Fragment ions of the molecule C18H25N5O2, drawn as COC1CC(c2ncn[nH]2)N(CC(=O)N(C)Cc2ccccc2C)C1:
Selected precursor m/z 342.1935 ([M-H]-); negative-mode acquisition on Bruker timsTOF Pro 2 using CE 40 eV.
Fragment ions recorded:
(179.094 1.00), (147.067 0.79), (145.052 0.53), (120.056 0.46), (122.036 0.20), (118.040 0.17), (122.072 0.10), (81.032 0.09)
